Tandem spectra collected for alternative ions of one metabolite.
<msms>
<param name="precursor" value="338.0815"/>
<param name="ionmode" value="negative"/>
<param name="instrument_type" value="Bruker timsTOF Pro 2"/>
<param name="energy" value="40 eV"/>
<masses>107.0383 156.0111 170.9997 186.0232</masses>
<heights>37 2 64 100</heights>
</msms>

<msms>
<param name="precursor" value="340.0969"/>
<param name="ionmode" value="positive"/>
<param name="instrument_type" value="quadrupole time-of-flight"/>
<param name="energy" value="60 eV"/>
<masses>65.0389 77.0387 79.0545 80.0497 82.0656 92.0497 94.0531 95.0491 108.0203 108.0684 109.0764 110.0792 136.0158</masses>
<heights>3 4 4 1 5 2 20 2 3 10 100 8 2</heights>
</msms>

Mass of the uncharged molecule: 339.0888 from 338.0815 as [M-H]-; 339.0896 from 340.0969 as [M+H]+.
{"formula": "C14H17N3O5S", "fragments": "from the [M-H]- precursor, 186.0232 C7H8NO3S-; 170.9997 C6H5NO3S-", "smiles": "O(C)c1ccc(S(=O)(=O)NCc2cc(CC)n[nH]2)cc1C(=O)O"}
